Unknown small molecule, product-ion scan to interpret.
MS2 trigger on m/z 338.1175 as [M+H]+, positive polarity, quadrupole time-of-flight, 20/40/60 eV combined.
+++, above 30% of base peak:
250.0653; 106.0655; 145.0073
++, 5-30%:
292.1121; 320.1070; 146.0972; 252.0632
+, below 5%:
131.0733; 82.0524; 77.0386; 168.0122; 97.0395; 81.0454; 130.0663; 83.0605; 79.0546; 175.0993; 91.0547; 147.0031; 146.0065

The [M+H]+ assignment implies a neutral mass of 338.1175 - 1.0073 = 337.1102 Da.
Accurate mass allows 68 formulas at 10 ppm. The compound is C15H19N3O4S (+1.8 ppm, 8 rings plus double bonds).
So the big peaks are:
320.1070 C15H18N3O3S+, loss of water (H2O)
292.1121 C14H18N3O2S+, loss of formic acid (or H2O + CO) (CH2O2)
250.0653 C11H12N3O2S+, loss of C4H8O2
145.0073 C4H5N2O2S+, loss of C11H15NO2
106.0655 C7H8N+, loss of C8H12N2O4S
Annotation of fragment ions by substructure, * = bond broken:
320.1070 *C(=O)C(CC)Cc1ccc(NS(=O)(=O)c2cn[nH]c2C)cc1
292.1121 *C(CC)Cc1ccc(NS(=O)(=O)c2cn[nH]c2C)cc1
250.0653 *Cc1ccc(NS(=O)(=O)c2cn[nH]c2C)cc1
145.0073 *S(=O)(=O)c1cn[nH]c1C
In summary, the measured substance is S(=O)(=O)(Nc1ccc(CC(CC)C(=O)O)cc1)c1cn[nH]c1C, of composition C15H19N3O4S.
